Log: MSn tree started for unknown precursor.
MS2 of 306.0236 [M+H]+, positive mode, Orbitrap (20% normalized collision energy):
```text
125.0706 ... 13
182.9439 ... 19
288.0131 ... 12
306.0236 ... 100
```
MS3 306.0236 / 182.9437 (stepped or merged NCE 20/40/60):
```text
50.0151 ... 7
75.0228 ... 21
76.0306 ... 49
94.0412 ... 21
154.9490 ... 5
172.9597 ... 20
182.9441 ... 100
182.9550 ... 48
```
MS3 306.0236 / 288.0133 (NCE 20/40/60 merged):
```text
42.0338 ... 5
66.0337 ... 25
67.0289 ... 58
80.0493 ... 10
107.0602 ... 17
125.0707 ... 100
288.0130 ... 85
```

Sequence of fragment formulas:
C13H13BrN3O+, minus C6H9N3 gives C7H4BrO+
C13H13BrN3O+, minus H2O gives C13H11BrN3+
- Formula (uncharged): C13H12BrN3O
- Structure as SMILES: Cc1cc(C)nc(NC(=O)c2ccccc2Br)n1
